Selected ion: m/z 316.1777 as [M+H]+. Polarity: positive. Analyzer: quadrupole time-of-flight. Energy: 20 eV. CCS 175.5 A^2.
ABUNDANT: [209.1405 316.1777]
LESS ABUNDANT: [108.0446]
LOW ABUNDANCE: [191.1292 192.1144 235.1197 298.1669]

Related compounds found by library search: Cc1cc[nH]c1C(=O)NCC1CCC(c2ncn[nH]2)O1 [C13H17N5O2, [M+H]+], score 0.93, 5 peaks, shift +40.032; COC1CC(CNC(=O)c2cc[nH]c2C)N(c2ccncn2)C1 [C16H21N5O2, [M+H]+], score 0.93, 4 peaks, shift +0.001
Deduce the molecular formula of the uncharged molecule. C16H21N5O2
Assigned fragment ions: 209.1405 C10H17N4O+; 192.1144 C10H14N3O+; 108.0446 C6H6NO+
Neutral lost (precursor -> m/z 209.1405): C6H5NO
Moieties: amide
Structure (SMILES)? Cc1c[nH]cc1C(=O)NCC1CCC(c2nc(C3CC3)n[nH]2)O1
